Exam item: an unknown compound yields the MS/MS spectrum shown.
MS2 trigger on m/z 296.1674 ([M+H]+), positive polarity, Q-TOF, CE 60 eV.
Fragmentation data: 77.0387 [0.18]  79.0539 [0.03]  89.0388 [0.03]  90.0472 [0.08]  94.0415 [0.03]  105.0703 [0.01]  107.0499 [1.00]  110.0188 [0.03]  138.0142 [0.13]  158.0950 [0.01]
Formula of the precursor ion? C16H26NO2S+. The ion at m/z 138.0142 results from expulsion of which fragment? C9H20NO. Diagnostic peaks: 77.0387 = phenyl. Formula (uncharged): C16H25NO2S. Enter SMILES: CS(=O)c1ccc(CNC2CC(C)(C)OC2(C)C)cc1.
